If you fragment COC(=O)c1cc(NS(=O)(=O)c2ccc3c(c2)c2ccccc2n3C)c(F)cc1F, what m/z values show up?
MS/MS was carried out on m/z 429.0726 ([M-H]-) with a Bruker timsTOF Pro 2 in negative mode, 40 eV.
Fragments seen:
s (30-100%) | 429.0732, 330.0810
m (5-30%) | 186.0377, 229.9932, 350.0877, 271.0677, 369.0519, 185.0299, 409.0678, 370.0572, 333.0854
w (0-5%) | 310.0749, 286.0905
Ion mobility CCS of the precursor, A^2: 199.6
